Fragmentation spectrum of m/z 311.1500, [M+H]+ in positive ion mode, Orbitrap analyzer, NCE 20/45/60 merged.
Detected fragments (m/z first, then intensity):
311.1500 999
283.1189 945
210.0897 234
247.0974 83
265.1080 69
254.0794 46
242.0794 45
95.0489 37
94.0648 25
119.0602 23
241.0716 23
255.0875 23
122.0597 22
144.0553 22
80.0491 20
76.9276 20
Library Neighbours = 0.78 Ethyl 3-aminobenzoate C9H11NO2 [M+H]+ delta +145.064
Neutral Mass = 310.1430
Formula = C17H18N4O2
Precursor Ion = C17H19N4O2+
Neutral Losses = C2H4 (ethylene) to 283.1189; C2H6O (ethanol) to 265.1080
Class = Organoheterocyclic compounds > Azoles > Triazoles
Smiles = CCCc1c(C(=O)OCC)cnc2nc(-c3ccccc3)nn12
